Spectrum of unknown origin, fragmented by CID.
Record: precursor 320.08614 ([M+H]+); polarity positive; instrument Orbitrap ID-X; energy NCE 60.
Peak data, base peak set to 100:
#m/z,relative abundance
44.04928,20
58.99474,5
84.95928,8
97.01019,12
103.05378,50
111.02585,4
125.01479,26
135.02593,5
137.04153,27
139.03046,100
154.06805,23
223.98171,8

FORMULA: C17H18ClNOS
SMILES: c1cc(C2CCN(C(=O)CCc3cccc(Cl)c3)C2)cs1
